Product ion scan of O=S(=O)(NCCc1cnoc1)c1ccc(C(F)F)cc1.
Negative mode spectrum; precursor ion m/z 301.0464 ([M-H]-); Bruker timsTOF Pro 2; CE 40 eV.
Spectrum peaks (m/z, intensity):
strong (>30%): 122.0406 206.0092
medium (5-30%): 102.0346
weak (<5%): 186.0031
CCS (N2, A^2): 232.6
